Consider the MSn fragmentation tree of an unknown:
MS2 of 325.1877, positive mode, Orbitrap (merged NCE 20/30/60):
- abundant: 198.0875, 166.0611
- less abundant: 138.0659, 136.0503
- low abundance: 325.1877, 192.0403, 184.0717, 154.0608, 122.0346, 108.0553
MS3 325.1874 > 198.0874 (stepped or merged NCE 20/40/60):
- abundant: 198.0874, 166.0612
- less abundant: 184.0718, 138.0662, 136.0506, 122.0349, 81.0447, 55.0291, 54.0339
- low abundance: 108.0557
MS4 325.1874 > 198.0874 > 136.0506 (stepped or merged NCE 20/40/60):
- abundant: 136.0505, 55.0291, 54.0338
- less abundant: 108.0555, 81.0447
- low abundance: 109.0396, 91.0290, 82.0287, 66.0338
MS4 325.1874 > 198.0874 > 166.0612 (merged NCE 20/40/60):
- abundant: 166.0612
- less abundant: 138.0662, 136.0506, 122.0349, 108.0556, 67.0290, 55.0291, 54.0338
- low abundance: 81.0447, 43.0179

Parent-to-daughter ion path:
C15H25N4O4+ -(C7H13NO)-> C8H12N3O3+ -(C2H6O2)-> C6H6N3O+
C15H25N4O4+ -(C7H13NO)-> C8H12N3O3+ -(CH4O)-> C7H8N3O2+
Which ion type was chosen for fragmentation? [M+H]+
Top-ranked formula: C15H24N4O4
Elucidated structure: CC(C)CCCNC(=O)Nc1nc2n(c1C(=O)OC)CCOC2
